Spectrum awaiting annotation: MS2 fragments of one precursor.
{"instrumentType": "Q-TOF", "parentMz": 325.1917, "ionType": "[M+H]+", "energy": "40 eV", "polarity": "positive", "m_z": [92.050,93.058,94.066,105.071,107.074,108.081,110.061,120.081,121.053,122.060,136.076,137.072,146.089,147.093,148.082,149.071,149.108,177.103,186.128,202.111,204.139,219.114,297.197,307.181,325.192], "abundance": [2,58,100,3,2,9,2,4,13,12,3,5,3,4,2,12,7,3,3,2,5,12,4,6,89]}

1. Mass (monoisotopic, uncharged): 324.1838
2. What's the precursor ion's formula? C20H25N2O2+
3. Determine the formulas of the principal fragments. 219.114 C12H15N2O2+; 149.108 C9H13N2+; 149.071 C8H9N2O+; 122.060 C7H8NO+; 121.053 C7H7NO+; 108.081 C7H10N+; 94.066 C6H8N+; 93.058 C6H7N+
4. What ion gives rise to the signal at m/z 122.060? C7H8NO+
5. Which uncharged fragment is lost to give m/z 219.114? C8H10
6. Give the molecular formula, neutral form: C20H24N2O2
7. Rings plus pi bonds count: 10
8. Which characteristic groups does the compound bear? amide, alcohol, benzene ring, pyridine, piperidine
9. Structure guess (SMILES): Cc1cc(C(=O)N2CCC(O)(Cc3cccc(C)c3)CC2)ccn1
